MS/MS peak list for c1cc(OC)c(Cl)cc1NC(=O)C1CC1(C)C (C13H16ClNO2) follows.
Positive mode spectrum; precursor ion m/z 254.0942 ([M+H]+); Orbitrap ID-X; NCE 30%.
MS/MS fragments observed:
MZ 41.0387 | int 3 | ion C3H5+; MZ 69.0698 | int 10 | ion C5H9+; MZ 71.0854 | int 3 | ion C5H11+; MZ 79.0542 | int 4 | ion C6H7+; MZ 97.0647 | int 100 | ion C6H9O+; MZ 122.0600 | int 10 | ion C7H8NO+; MZ 123.0679 | int 24 | ion C7H9NO+; MZ 156.0211 | int 11 | ion C7H7ClNO+; MZ 158.0367 | int 22 | ion C7H9ClNO+; MZ 254.0944 | int 22 | ion C13H17ClNO2+
